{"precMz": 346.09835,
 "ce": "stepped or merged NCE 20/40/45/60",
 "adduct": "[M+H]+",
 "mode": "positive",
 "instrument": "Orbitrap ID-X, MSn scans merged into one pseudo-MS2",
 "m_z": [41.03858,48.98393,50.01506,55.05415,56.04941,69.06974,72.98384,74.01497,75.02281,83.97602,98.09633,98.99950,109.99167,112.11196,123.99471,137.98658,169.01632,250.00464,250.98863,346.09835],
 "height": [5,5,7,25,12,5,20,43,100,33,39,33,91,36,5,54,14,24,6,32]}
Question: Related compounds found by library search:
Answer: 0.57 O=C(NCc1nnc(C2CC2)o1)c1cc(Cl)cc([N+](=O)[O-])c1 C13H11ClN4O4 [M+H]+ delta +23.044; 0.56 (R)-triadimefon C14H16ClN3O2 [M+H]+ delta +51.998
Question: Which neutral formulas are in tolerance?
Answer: C14H20ClN3O3S (-0.9 ppm), C21H16NO2P (-2.3 ppm), C8H15F3N7O3P (-4.4 ppm), C7H16F5N5O3S (+4.8 ppm); 44 CHNOPSFCl formulas within 5 ppm
Question: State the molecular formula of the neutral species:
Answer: C14H20ClN3O3S
Question: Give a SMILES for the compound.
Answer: CC1CCCC(C)N1NC(=O)c1ccc(Cl)c(S(N)(=O)=O)c1
Question: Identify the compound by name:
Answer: clopamide
